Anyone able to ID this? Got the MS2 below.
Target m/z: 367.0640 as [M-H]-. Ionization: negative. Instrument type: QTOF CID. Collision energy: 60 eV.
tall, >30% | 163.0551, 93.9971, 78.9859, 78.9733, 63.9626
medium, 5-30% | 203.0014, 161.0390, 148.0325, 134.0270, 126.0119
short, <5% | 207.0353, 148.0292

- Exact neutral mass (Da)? 368.0710
- Which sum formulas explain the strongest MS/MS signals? 93.9971 CH4NO2S-; 78.9733 HNO2S-; 63.9626 O2S-
- What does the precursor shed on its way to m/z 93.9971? C14H12ClN3O
- Identify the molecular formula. C15H17ClN4O3S
- From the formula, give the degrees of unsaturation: 9
- What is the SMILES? CS(=O)(=O)NC1CCN(C(=O)c2cnn(-c3ccc(Cl)cc3)c2)C1
- What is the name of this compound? N-{1-[1-(4-chlorophenyl)-1H-pyrazole-4-carbonyl]pyrrolidin-3-yl}methanesulfonamide
